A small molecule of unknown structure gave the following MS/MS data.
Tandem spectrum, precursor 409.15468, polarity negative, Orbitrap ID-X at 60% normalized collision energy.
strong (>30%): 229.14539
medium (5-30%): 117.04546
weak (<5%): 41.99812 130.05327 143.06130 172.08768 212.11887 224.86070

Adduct [M+Cl]- -> M = 409.15468 - 34.9694 = 374.1853 Da
Mass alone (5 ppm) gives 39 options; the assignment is C21H22N6O, error -0.6 ppm, RDBE 14.
What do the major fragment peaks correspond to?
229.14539 C13H17N4-, loss of C8H5ClN2O
117.04546 C7H5N2-, loss of C14H17ClN4O
Fragment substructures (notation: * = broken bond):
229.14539 *NC1CCN(C)C(c2nc3ccccc3[nH]2)C1
Identification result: Glasdegib (C21H22N6O) with SMILES CN1CCC(NC(=O)Nc2ccc(C#N)cc2)CC1c1nc2ccccc2[nH]1.
